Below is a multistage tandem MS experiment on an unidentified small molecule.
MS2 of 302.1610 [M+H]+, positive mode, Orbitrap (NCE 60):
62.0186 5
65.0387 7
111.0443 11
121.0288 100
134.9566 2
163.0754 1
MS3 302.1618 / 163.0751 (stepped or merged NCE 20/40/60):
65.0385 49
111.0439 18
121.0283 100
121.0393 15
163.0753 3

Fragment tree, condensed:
C15H20N5O2+, minus C5H9N5 gives C10H11O2+
Formula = C15H19N5O2
Smiles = CC(C)Oc1ccc(C(=O)N2CCC(c3nn[nH]n3)C2)cc1
